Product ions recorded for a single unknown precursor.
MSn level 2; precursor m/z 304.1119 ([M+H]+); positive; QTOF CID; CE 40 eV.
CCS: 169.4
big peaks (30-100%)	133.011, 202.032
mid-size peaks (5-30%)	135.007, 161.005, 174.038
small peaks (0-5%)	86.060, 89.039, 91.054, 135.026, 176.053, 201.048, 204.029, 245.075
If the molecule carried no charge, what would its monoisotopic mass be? 303.1041. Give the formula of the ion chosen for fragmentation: C15H18N3O2S+. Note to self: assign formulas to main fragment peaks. 202.032 C11H8NOS+, 176.053 C10H10NS+, 174.038 C10H8NS+. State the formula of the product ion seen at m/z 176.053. C10H10NS+. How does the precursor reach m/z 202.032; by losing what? C4H10N2O. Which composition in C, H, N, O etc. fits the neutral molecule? C15H17N3O2S. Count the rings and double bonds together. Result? 9. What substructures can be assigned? amide; benzene ring; thiazole. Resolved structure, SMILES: CC(=O)NCCNC(=O)c1sc(C)nc1-c1ccccc1.
